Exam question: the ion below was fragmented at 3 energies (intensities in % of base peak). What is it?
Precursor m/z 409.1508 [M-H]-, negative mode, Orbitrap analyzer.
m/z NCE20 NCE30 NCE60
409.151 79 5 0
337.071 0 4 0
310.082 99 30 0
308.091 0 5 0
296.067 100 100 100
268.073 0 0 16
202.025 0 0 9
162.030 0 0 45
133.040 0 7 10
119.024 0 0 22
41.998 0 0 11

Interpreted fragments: 310.082 C16H12N3O4-, 296.067 C15H10N3O4-, 162.030 C7H4N3O2-, 41.998 CNO-. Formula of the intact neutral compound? C21H22N4O5. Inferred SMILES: CC(C)(C)NC(=O)Cn1c(=O)n(Cc2ccc3c(c2)OCO3)c(=O)c2ncccc21.
